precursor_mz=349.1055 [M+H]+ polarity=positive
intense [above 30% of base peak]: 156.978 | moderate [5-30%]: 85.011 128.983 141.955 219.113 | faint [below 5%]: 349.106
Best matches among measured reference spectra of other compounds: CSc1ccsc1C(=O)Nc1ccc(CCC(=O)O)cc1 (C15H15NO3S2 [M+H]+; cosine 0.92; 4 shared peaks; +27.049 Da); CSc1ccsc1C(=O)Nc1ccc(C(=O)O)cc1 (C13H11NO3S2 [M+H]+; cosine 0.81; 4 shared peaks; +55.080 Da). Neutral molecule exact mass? 348.0966. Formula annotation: C17H20N2O2S2. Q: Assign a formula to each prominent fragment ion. 219.113 C12H15N2O2+, 156.978 C6H5OS2+, 128.983 C5H5S2+. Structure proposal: CSc1ccsc1C(=O)Nc1cccc(NC(=O)C(C)(C)C)c1. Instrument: Bruker timsTOF Pro 2. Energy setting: stepped 20/40/60 eV.
